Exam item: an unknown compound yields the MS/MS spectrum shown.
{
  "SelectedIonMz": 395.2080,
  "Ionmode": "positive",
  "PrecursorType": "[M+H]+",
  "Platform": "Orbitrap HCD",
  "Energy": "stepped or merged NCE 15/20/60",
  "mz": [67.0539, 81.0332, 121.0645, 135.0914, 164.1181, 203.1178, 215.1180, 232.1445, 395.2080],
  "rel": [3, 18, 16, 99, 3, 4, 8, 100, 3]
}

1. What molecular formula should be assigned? C22H26N4O3
2. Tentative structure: COc1ccc(CNC(=O)N(Cc2ccco2)Cc2nn(C)c3c2CCC3)cc1
